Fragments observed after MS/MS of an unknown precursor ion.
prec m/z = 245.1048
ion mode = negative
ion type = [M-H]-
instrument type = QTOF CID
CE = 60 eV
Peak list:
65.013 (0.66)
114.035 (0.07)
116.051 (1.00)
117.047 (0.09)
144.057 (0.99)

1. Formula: C12H14N4O2
2. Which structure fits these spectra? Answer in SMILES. O=C(NCCCO)c1cc(-c2ccncc2)[nH]n1
3. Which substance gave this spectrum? N-(3-hydroxypropyl)-5-(pyridin-4-yl)-1H-pyrazole-3-carboxamide
